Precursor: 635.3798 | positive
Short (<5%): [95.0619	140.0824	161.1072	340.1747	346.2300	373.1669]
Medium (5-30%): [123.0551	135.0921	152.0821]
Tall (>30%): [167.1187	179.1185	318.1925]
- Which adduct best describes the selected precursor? [2M+H]+
- Neutral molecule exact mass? 317.1852
- Give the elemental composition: C16H23N5O2
- Which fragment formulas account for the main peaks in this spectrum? 318.1925 C16H24N5O2+; 179.1185 C10H15N2O+; 167.1187 C9H15N2O+; 161.1072 C10H13N2+; 152.0821 C7H10N3O+; 135.0921 C8H11N2+; 123.0551 C6H7N2O+
- Title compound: 4,5-dimethyl-N-{[(2R,3S)-2-(1-methyl-1H-pyrazol-4-yl)oxan-3-yl]methyl}-1H-pyrazole-3-carboxamide
- Predicted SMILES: C1(CNC(=O)c2n[nH]c(C)c2C)CCCOC1c1cnn(C)c1
- Instrument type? Bruker timsTOF Pro 2
- Which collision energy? stepped 20/40/60 eV
- Collision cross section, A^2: 255.5
